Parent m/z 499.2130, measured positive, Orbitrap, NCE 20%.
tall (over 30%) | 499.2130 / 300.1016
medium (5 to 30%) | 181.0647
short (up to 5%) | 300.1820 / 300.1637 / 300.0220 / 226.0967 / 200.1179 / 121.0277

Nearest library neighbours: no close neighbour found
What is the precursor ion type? [M+H]+
Determine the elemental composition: C32H26N4O2
Identify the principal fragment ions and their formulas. 300.1016 C20H14NO2+, 200.1179 C12H14N3+, 181.0647 C13H9O+
Which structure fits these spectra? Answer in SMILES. Cc1nc2c([nH]1)CCN(C(=O)c1ccc(NC(=O)c3ccccc3-c3ccccc3)cc1)c1ccccc1-2
Which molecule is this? Conivaptan
